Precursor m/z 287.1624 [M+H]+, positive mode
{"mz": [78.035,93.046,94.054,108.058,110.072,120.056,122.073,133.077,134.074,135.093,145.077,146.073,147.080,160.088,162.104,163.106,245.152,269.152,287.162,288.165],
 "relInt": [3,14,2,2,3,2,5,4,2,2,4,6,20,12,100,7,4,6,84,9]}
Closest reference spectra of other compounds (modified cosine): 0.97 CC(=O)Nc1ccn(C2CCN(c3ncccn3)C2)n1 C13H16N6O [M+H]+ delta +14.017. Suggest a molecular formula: C14H18N6O. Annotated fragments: 269.152 C14H17N6+; 162.104 C9H12N3+; 160.088 C9H10N3+; 146.073 C8H8N3+; 93.046 C5H5N2+. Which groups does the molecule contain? amide, pyrrolidine, pyrazole, pyrimidine. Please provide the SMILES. c1(N2CCC(n3ccc(NC(C)=O)n3)C2)ncc(C)cn1. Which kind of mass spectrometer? Bruker timsTOF Pro 2. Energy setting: stepped 20/40/60 eV. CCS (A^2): 161.2.
